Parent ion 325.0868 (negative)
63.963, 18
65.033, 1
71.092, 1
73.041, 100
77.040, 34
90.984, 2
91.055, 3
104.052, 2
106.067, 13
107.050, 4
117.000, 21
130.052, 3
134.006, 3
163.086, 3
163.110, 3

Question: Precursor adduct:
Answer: [M-H]-
Question: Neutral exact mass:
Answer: 326.0936
Question: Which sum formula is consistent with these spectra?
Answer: C14H18N2O5S
Question: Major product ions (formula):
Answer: 117.000 C4H5O2S-, 77.040 C6H5-, 73.041 C2H5N2O-
Question: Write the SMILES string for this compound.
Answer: CN(C(=O)NCc1cccc(C(=O)O)c1)C1CCS(=O)(=O)C1
Question: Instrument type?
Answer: Bruker timsTOF Pro 2
Question: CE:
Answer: 60 eV
Question: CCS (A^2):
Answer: 177.0
